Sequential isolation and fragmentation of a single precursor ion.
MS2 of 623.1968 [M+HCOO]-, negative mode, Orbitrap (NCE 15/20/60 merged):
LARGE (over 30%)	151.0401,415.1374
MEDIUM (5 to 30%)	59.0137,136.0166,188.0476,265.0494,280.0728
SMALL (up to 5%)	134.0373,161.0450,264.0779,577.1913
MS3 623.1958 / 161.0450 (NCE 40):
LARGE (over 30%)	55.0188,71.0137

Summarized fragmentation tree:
C29H35O15-, minus C23H26O10 gives C6H9O5-
FORMULA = C28H34O13
CLASS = Lignans, neolignans and related compounds > Lignan glycosides
NP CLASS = Shikimates and Phenylpropanoids / Lignans / Furofuranoid lignans
SMILES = COc1cc(C2OCC3(OC(C)=O)C(c4ccc(OC5OC(CO)C(O)C(O)C5O)c(OC)c4)OCC23)ccc1O
NAME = 8-Hydroxypinoresinol-acetat
MAIN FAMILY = Oleaceae
